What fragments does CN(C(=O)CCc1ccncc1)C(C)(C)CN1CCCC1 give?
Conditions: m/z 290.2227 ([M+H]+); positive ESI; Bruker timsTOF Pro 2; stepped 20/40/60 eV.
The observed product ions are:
strong (>30%): 219.1496 [C13H19N2O+]
medium (5-30%): 86.0970 [C5H12N+] 106.0655 [C7H8N+] 126.1281 [C8H16N+] 147.0922 [C9H11N2+] 165.1027 [C9H13N2O+] 290.2228 [C17H28N3O+]
weak (<5%): 96.0812 [C6H10N+] 134.0605 [C8H8NO+]
Ion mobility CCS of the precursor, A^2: 166.8
